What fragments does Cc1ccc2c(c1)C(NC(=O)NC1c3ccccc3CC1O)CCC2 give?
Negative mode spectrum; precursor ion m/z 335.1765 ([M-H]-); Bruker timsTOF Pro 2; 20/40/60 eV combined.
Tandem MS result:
+++ >30%	130.0664 [C9H8N-], 317.1658 [C21H21N2O-]
++ 5-30%	148.0766 [C9H10NO-], 186.0930 [C12H12NO-]
+ <5%	105.0711 [C8H9-], 128.0507 [C9H6N-], 158.0968 [C11H12N-], 307.1819 [C20H23N2O-], 335.1764 [C21H23N2O2-]
